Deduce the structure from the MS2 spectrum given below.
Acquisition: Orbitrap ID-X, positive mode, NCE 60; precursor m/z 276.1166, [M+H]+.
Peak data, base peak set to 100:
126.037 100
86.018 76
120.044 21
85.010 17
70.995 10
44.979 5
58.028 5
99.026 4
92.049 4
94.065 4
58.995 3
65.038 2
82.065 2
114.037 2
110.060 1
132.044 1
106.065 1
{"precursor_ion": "C14H18N3OS+", "fragments": "126.037 C6H8NS+, 120.044 C7H6NO+, 94.065 C6H8N+, 92.049 C6H6N+, 58.028 C2H4NO+", "formula": "C14H17N3OS", "rdbe": "8", "groups": "amide; aniline nitrogen; benzene ring; thiazole", "smiles": "CNC(=O)c1ccc(NCc2nc(C)c(C)s2)cc1"}
